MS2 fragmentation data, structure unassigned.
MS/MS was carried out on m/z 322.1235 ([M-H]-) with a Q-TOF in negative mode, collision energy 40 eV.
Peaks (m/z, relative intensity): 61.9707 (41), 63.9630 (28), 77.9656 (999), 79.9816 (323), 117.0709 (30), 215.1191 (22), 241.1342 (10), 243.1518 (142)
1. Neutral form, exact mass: 323.1304
2. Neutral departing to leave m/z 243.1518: HNO2S
3. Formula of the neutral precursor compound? C15H21N3O3S
4. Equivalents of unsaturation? 7
5. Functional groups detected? amide; sulfonamide; benzene ring; pyrrolidine
6. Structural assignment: NS(=O)(=O)N1CCCC1C(=O)NCC1(c2ccccc2)CC1
